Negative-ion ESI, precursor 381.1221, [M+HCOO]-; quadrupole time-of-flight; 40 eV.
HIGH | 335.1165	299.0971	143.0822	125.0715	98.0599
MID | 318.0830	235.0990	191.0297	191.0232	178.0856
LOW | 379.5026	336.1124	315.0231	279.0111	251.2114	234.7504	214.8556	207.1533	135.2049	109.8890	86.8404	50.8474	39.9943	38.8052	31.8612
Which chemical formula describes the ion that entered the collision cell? C18H22ClN2O5-
Product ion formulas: 335.1165 C17H20ClN2O3-, 299.0971 C17H16ClN2O-, 143.0822 C6H11N2O2-, 125.0715 C6H9N2O-, 98.0599 C5H8NO-
Identify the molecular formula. C17H21ClN2O3
Deduced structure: NC(=O)C1(O)CCCN(C(=O)C2(Cc3ccccc3Cl)CC2)C1
